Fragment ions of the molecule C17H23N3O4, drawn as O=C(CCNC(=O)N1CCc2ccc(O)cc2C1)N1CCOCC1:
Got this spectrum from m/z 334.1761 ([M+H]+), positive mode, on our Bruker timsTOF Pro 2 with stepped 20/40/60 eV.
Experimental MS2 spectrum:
    88.076 : 39 (C4H10NO+)
    105.070 : 18 (C8H9+)
    121.066 : 16 (C8H9O+)
    150.092 : 88 (C9H12NO+)
    158.060 : 26 (C10H8NO+)
    176.071 : 63 (C10H10NO2+)
    185.093 : 100 (C8H13N2O3+)
    247.109 : 54 (C13H15N2O3+)
CCS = 186.4
